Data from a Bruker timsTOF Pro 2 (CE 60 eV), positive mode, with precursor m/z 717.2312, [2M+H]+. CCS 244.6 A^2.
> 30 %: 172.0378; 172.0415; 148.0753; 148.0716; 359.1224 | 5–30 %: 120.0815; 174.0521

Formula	C19H16F2N2O3
Smiles	O=C(NCCc1ccccc1OC(F)F)c1c[nH]c(=O)c2ccccc12
